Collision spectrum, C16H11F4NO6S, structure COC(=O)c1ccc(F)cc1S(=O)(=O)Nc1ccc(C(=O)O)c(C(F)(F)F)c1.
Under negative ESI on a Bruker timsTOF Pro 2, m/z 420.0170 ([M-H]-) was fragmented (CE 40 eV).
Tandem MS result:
tall (above 30% of base peak):
184.022 252.045 256.022 280.040 312.067 336.051 400.012 420.019
Collision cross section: 181.8
